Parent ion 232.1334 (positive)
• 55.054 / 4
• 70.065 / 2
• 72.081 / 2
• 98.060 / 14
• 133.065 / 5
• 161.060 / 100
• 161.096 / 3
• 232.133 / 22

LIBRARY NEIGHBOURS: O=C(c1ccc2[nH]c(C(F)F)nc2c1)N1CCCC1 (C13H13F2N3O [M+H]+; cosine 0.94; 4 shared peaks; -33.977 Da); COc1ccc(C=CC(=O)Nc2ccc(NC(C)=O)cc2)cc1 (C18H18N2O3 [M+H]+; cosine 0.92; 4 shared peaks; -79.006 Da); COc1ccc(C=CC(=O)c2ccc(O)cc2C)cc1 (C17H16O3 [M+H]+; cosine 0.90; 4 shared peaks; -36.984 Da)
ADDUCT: [M+H]+
NEUTRAL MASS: 231.1259
CANDIDATE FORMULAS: C14H17NO2 (+0.8 ppm), C7H17N7S (-2.1 ppm), C11H18FNO3 (-4.1 ppm), C9H18ClN5 (+4.5 ppm)
FORMULA: C14H17NO2
CLASS: Cinnamic acids and derivatives
NP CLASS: Alkaloids; Lysine alkaloids
SMILES: COc1ccc(C=CC(=O)N2CCCC2)cc1
NAME: Piperlotine A
REPORTED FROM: Piper sarmentosum, Piper lolot
INSTRUMENT: Orbitrap ID-X
COLLISION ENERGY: 30% (normalized)
